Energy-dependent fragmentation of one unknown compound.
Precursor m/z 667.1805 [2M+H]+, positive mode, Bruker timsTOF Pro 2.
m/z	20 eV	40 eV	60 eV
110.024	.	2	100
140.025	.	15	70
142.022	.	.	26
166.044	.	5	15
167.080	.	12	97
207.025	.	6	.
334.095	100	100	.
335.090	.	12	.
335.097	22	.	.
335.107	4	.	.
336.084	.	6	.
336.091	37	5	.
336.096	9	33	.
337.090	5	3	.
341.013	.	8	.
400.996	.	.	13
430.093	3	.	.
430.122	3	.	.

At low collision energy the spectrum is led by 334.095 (C16H17ClN3O3+); at high energy, 110.024 (C5H4NO2+) takes over.
Neutral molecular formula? C16H16ClN3O3
Can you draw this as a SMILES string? C1(N(C)C(=O)c2ncoc2C)CCN(c2ccccc2Cl)C1=O
